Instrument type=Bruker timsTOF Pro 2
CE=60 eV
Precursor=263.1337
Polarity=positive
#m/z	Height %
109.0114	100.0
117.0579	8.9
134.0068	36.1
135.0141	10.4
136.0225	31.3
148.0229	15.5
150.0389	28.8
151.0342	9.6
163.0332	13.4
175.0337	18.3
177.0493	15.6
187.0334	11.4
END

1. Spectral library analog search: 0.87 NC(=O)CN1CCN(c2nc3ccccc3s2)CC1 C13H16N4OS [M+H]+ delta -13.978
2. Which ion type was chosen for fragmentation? [M+H]+
3. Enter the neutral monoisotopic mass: 262.1252
4. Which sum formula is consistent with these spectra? C13H18N4S
5. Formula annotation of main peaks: 177.0493 C9H9N2S+; 175.0337 C9H7N2S+; 148.0229 C8H6NS+; 136.0225 C7H6NS+; 134.0068 C7H4NS+
6. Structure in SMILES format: NCCN1CCN(c2nc3ccccc3s2)CC1
